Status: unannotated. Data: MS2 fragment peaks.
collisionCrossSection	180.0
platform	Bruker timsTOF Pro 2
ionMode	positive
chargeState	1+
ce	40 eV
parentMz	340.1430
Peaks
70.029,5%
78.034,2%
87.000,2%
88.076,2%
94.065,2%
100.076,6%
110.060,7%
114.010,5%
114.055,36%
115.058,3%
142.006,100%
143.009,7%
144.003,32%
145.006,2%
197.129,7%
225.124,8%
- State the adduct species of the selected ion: [M+H]+
- Which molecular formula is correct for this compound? C16H22ClN3O3
- 2D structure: Cn1cc(Cl)cc1C(=O)N1CCCC(C(=O)N2CCOCC2)C1
